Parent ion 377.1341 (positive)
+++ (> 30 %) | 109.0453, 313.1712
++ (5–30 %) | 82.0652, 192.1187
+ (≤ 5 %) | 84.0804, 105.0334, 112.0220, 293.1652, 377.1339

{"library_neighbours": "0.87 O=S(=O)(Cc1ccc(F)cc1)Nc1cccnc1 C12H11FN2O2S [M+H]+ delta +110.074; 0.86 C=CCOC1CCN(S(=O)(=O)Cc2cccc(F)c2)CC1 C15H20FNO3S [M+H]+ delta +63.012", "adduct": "[M+H]+", "neutral_mass": "376.1257", "formula": "C19H21FN2O3S", "precursor_ion": "C19H22FN2O3S+", "fragments": "112.0220 C5H6NS+; 109.0453 C7H6F+; 82.0652 C5H8N+", "diagnostic_ions": "109.0453 = fluorobenzyl; 84.0804 = tetrahydropyridinium (piperidine type)", "rdbe": "10", "smiles": "C(=O)(NC1CCN(S(=O)(=O)Cc2ccc(F)cc2)CC1)c1ccccc1", "instrument": "Bruker timsTOF Pro 2", "collision_energy": "20 eV", "ccs": "185.9"}
